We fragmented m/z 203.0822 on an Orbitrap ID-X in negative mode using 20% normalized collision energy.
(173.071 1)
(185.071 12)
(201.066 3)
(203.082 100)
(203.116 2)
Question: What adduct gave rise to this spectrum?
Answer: [M-H]-
Question: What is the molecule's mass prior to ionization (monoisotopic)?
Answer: 204.0899
Question: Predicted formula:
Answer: C11H12N2O2
Question: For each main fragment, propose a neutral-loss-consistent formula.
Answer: 185.071 C11H9N2O-
Question: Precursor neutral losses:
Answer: H2O (water) to 185.071
Question: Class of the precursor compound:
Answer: Organoheterocyclic compounds > Diazanaphthalenes
Question: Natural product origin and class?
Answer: Alkaloids > Anthranilic acid alkaloids > Quinazoline alkaloids
Question: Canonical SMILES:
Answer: c1(CCCO)nc(O)c2ccccc2n1
Question: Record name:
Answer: Pegamine
Question: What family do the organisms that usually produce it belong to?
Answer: Nitrariaceae
